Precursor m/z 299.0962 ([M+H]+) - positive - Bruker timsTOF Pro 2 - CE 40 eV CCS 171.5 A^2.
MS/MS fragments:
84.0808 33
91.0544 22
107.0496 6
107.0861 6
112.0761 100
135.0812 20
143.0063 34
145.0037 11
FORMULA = C14H16ClFN2O2
GROUPS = amide, lactam, benzene ring, aryl fluoride, aryl chloride
SMILES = CN1C(=O)CCCC1C(=O)NCc1ccc(Cl)c(F)c1
